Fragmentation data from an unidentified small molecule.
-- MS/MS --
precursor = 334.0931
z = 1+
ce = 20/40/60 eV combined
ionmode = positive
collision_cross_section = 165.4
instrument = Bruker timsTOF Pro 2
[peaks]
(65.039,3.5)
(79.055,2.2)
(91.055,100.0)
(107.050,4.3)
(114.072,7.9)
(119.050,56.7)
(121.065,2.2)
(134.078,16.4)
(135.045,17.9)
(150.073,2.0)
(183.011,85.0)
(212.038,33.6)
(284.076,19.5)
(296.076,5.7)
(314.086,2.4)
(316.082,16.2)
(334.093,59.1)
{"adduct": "[M+H]+", "formula": "C14H17F2NO4S", "smiles": "O=S(=O)(c1cccc2c1OCC2)N1CCC(F)(F)C(CO)C1", "name": "[1-(2,3-dihydro-1-benzofuran-7-sulfonyl)-4,4-difluoropiperidin-3-yl]methanol"}
